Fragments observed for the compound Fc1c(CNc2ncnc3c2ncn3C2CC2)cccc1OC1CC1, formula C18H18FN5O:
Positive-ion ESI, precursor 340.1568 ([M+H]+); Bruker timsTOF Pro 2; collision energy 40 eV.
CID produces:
"mz","relative abundance","annotation"
"91.0546","41","C7H7+"
"97.0451","5","C6H6F+"
"109.0451","49","C7H6F+"
"115.0547","95","C9H7+"
"117.0704","73","C9H9+"
"123.0607","5","C8H8F+"
"125.0403","16","C7H6FO+"
"127.0551","11","C7H8FO+"
"135.0609","5","C9H8F+"
"137.0403","5","C8H6FO+"
"137.0764","15","C9H10F+"
"145.0653","64","C10H9O+"
"150.0479","11",""
"165.0718","100","C10H10FO+"
"188.0942","17",""
"250.0732","7","C13H8N5O+"
"278.1041","6","C15H12N5O+"
"279.1109","6","C15H13N5O+"
"299.1174","11","C15H14FN5O+"
"340.1570","10","C18H19FN5O+"
